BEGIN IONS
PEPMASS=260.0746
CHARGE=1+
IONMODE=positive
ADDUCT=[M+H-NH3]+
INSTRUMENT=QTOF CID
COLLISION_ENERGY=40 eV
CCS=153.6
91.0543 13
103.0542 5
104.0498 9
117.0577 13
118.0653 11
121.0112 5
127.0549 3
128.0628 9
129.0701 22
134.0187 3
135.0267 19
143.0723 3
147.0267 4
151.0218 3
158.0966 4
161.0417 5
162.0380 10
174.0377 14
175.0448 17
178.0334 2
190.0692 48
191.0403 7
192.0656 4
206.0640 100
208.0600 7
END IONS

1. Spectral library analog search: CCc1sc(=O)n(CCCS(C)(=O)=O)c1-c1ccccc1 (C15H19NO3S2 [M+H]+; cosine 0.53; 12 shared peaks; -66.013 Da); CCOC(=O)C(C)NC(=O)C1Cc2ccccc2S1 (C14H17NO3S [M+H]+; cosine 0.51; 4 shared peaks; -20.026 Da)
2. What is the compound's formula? C14H16N2O2S
3. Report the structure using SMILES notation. CCc1sc(=O)n(CCC(N)=O)c1-c1ccccc1
